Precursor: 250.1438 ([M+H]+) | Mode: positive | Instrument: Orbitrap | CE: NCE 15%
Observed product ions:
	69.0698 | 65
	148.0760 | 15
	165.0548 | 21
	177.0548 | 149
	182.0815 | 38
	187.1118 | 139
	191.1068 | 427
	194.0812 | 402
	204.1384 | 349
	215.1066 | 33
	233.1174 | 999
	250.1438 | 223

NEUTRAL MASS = 249.1365
FORMULA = C14H19NO3
PRECURSOR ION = C14H20NO3+
FRAGMENTS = 233.1174 C14H17O3+, 204.1384 C13H18NO+, 194.0812 C10H12NO3+, 191.1068 C12H15O2+, 177.0548 C10H9O3+
NEUTRAL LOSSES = H3N (ammonia) to 233.1174; CH2O2 (formic acid (or H2O + CO)) to 204.1384; C4H8 (butene) to 194.0812
DIAGNOSTIC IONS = 69.0698 = prenyl cation
GROUPS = carboxylic acid; phenol; primary amine; benzene ring; prenyl
SMILES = CC(C)=CCc1cc(CC(N)C(=O)O)ccc1O
NAME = 3-dimethylallyl-l-tyrosine
